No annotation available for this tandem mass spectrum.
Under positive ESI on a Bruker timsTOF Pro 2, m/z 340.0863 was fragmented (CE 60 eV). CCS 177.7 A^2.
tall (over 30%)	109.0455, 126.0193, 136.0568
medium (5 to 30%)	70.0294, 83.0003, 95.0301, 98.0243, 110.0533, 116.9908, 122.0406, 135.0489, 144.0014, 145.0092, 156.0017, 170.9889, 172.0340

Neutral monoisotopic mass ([M+H]+): 340.0863 - 1.0073 = 339.0790 Da
Elemental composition C15H15ClFN3O3 (+1.3 ppm, RDBE 9), picked from 87 formulas within 10 ppm.
Candidate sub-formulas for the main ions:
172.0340 C8H8ClFN+, loss of C7H8N2O3
156.0017 C7H4ClFN+, loss of C8H12N2O3
144.0014 C6H4ClFN+, loss of C9H12N2O3
136.0568 C8H7FN+, loss of C7H9ClN2O3
135.0489 C8H6FN+, loss of C7H10ClN2O3
126.0193 C5H4NO3+, loss of C10H12ClFN2
122.0406 C7H5FN+, loss of C8H11ClN2O3
109.0455 C7H6F+, loss of C8H10ClN3O3; fluorobenzyl
95.0301 C6H4F+, loss of C9H12ClN3O3
Matched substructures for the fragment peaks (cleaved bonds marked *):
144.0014 *N(*)c1ccc(F)cc1Cl
126.0193 *C(=O)c1cc(OC)no1
95.0301 *c1ccc(F)cc1*
The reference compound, COc1cc(C(=O)N2CCN(c3ccc(F)cc3Cl)CC2)on1, has the formula C15H15ClFN3O3.
